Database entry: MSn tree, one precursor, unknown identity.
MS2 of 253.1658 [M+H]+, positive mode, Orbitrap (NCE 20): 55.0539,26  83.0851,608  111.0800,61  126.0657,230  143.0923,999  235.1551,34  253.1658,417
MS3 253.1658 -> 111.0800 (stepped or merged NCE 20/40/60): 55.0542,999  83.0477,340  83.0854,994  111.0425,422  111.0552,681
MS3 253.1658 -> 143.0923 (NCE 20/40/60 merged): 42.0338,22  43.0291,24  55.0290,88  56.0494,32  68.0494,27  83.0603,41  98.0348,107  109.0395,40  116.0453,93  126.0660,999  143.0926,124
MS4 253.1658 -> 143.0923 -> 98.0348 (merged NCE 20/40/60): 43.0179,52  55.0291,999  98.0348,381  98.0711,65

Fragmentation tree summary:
C12H21N4O2+ -(C5H10N4O)-> C7H11O+
C12H21N4O2+ -(C7H10O)-> C5H11N4O+ -(C2H7N)-> C3H4N3O+
FORMULA: C12H20N4O2
SMILES: O=C(NCCCc1n[nH]c(=O)[nH]1)C1CCCCC1
NAME: N-[3-(5-oxo-2,5-dihydro-1H-1,2,4-triazol-3-yl)propyl]cyclohexanecarboxamide
